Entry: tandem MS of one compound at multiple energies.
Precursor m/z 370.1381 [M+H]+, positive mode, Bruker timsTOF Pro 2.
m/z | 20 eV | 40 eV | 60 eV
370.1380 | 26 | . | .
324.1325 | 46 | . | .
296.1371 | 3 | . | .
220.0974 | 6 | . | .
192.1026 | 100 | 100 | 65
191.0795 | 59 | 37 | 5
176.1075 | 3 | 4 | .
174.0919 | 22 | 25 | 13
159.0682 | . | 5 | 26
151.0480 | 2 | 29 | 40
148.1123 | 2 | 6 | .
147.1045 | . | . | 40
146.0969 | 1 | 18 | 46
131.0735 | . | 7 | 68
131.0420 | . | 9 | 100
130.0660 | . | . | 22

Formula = C17H18F3N3O3
Smiles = Cc1cn(C(C)(C)C(=O)Nc2cccc(CC(=O)O)c2)nc1C(F)(F)F
Name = 2-(3-{2-methyl-2-[4-methyl-3-(trifluoromethyl)-1H-pyrazol-1-yl]propanamido}phenyl)acetic acid
